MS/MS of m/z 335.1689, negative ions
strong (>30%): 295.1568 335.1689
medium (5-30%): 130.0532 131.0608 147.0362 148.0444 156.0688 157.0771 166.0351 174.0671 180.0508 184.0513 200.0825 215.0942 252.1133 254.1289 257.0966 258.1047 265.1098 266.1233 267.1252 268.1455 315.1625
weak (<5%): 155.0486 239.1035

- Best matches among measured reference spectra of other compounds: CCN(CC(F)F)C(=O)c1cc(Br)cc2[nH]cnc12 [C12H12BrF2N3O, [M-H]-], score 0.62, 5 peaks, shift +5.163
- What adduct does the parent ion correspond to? [M-H]-
- Exact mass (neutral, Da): 336.1762
- Molecular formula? C17H22F2N4O
- Report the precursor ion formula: C17H21F2N4O-
- Major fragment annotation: 315.1625 C17H20FN4O-, 295.1568 C17H19N4O-, 268.1455 C16H18N3O-, 267.1252 C15H15N4O-, 258.1047 C14H13FN3O-, 200.0825 C11H10N3O-, 184.0513 C10H6N3O-, 174.0671 C9H8N3O-
- Candidate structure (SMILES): CCNCC1CCN(C(=O)c2cccc3[nH]c(C(F)F)nc23)CC1
- Instrument: Bruker timsTOF Pro 2
- Energy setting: 40 eV
- CCS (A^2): 181.0
